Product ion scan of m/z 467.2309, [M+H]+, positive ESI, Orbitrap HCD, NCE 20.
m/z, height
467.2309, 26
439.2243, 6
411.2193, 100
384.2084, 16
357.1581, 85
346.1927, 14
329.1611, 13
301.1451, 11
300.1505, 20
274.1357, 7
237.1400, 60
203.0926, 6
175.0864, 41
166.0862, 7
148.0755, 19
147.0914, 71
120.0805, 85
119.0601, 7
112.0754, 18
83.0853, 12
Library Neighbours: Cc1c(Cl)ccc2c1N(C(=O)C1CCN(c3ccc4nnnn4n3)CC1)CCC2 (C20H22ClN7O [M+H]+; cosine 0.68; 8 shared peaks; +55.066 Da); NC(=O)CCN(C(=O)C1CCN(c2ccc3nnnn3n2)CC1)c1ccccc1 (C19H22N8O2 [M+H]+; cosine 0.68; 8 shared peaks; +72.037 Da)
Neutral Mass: 466.2241
Formula: C23H27FN8O2
Fragments: 357.1581 C16H18FN8O+, 237.1400 C13H18FN2O+, 175.0864 C10H11N2O+
Groups: amide; benzene ring; piperidine; aryl fluoride
Smiles: O=C(Nc1ccc(F)c(NC(=O)C2CCCCC2)c1)C1CCN(c2ccc3nnnn3n2)CC1
